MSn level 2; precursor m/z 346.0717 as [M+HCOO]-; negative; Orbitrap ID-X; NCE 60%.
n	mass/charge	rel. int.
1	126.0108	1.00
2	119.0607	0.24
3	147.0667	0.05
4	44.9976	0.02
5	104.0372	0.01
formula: C14H12ClN5O
name: N-(4-chlorophenyl)-N'-(1-methyl-1H-1,2,3-benzotriazol-5-yl)urea
smiles: Cn1nnc2cc(NC(=O)Nc3ccc(Cl)cc3)ccc21
